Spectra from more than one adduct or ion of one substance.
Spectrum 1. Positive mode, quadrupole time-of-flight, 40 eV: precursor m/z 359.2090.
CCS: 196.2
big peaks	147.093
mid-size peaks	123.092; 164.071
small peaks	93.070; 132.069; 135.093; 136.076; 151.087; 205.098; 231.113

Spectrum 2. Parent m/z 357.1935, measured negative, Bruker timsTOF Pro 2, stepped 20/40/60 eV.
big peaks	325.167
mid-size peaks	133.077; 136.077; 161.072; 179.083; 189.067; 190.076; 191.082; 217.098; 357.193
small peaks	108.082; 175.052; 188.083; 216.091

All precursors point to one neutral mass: 358.2017 from 359.2090 as [M+H]+, 358.2008 from 357.1935 as [M-H]-.
{"formula": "C19H26N4O3", "fragments": "from the [M-H]- precursor, 325.167 C18H21N4O2-; 191.082 C10H11N2O2-; 190.076 C10H10N2O2-; 161.072 C9H9N2O-; 136.077 C8H10NO-", "smiles": "COC1CC(c2nc(C)c(C)[nH]2)N(C(=O)c2cc(O)nc(C(C)C)c2)C1", "name": "4-[(2S,4R)-2-(4,5-dimethyl-1H-imidazol-2-yl)-4-methoxypyrrolidine-1-carbonyl]-6-(propan-2-yl)pyridin-2-ol"}
